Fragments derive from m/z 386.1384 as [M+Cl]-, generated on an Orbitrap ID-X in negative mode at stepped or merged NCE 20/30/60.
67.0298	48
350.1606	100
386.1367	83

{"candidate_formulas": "C11H22F5N5O2 (-1.0 ppm), C19H21N5O2 (-1.5 ppm), C16H27F2NO3S (+2.9 ppm), C13H26ClF4N3O (-3.0 ppm), C12H26FN7S2 (+4.2 ppm); 20 CHNOPSFCl formulas within 5 ppm", "formula": "C19H21N5O2", "smiles": "O=C(NC1CC(Cn2cccn2)CC1O)c1cccc(-c2ccn[nH]2)c1"}
